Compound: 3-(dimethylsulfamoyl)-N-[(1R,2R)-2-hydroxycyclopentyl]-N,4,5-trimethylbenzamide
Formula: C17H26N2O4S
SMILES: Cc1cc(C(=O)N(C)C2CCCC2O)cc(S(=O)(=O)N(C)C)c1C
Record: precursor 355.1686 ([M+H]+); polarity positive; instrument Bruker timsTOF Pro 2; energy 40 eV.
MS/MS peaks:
105.0701; 7 "C8H9+"
119.0494; 5
131.0497; 10 "C9H7O+"
133.0653; 18 "C9H9O+"
149.0060; 13 "C8H5OS+"
149.0604; 6
162.0919; 7 "C10H12NO+"
166.0087; 20 "C8H6O2S+"
167.0165; 19 "C8H7O2S+"
195.0117; 38 "C9H7O3S+"
197.0275; 20 "C9H9O3S+"
240.0701; 100 "C11H14NO3S+"
Ion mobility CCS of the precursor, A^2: 185.4
